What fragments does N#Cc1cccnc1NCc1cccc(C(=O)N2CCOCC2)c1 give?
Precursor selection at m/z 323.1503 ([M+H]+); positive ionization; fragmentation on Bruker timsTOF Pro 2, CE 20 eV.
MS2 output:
- MAJOR (above 30% of base peak): 236.0824	323.1506
- MODERATE (5-30%): 119.0500	204.1027
- MINOR (below 5%): 254.0929
Collision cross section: 174.9
